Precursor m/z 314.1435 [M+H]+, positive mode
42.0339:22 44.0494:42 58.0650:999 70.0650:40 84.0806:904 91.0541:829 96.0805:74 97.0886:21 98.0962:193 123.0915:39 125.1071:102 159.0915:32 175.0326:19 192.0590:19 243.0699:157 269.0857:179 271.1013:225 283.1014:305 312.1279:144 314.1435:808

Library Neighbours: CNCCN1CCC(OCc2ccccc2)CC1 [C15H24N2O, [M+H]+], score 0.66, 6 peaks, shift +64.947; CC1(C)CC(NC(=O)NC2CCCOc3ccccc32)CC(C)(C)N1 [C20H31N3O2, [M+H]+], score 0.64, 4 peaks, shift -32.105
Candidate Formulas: C10H18F3N5O3 (+0.2 ppm), C16H19N5S (+0.3 ppm), C15H21ClFN3O (+1.6 ppm); 15 CHNOPSFCl formulas within 5 ppm
Formula: C16H19N5S
Fragments: 283.1014 C15H15N4S+; 271.1013 C14H15N4S+; 269.0857 C14H13N4S+; 243.0699 C12H11N4S+; 98.0962 C6H12N+; 91.0541 C7H7+; 84.0806 C5H10N+; 58.0650 C3H8N+
Rdbe: 10
Groups: tertiary amine, benzene ring, piperidine
Smiles: CN1CCCC(c2nnc3sc(Cc4ccccc4)nn23)C1
Instrument: Orbitrap ID-X
Collision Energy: NCE 45%
